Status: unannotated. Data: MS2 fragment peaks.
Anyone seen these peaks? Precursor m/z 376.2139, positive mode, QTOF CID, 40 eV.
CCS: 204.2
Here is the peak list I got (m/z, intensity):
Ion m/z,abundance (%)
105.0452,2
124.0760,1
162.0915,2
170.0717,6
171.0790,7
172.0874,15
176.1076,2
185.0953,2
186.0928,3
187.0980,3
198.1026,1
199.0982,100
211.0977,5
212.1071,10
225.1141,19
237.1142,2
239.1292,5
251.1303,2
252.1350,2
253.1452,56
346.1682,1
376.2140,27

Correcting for [M+H]+, the parent compound comes out at 376.2139 - 1.0073 = 375.2066 Da.
42 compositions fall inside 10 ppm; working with C22H25N5O (+1.9 ppm; RDBE 13).
Sub-formulas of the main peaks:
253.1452 C15H17N4+, loss of C7H9NO
225.1141 C13H13N4+, loss of C9H13NO
199.0982 C11H11N4+, loss of C11H15NO
172.0874 C10H10N3+, loss of C12H16N2O
171.0790 C12H11O+, loss of C10H15N5
Substructures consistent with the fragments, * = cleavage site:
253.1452 *C1CCN(c2cc(C)nc(-c3cccnc3)n2)CC1
172.0874 *c1cc(C)nc(-c2cccnc2)n1
Our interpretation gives N-(3-methoxyphenyl)-1-[6-methyl-2-(pyridin-3-yl)pyrimidin-4-yl]piperidin-4-amine (C22H25N5O): COc1cccc(NC2CCN(c3cc(C)nc(-c4cccnc4)n3)CC2)c1
